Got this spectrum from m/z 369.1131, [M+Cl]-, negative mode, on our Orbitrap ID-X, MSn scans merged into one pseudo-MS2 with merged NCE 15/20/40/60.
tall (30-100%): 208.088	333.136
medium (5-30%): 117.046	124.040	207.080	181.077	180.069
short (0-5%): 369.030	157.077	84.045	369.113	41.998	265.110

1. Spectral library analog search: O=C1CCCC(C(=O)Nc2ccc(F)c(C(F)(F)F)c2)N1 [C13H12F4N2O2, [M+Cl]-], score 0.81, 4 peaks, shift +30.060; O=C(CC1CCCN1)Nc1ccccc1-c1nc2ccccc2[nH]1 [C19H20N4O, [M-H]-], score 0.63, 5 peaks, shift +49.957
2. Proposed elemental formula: C19H18N4O2
3. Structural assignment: O=C(CNC(=O)C1CC1)Nc1ccc(-n2cnc3ccccc32)cc1
